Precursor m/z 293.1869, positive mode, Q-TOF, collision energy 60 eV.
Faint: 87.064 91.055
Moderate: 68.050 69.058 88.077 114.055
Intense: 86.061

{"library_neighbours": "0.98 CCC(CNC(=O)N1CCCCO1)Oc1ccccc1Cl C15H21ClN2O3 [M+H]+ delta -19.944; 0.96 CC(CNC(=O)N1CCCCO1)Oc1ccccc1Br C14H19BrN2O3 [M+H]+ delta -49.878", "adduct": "[M+H]+", "neutral_mass": "292.1787", "formula": "C16H24N2O3", "fragments": "114.055 C5H8NO2+; 88.077 C4H10NO+; 86.061 C4H8NO+; 69.058 C4H7N+; 68.050 C4H6N+", "smiles": "CCC(CNC(=O)N1CCCCO1)Oc1ccccc1C"}
